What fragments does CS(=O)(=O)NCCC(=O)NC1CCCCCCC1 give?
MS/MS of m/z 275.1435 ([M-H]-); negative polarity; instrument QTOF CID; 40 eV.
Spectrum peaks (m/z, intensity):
strong (>30%): 93.996 [CH4NO2S-] 168.138
medium (5-30%): 78.972 [HNO2S-] 78.986 [CH3O2S-] 233.134 [C10H21N2O2S-] 239.100
weak (<5%): 275.143 [C12H23N2O3S-]
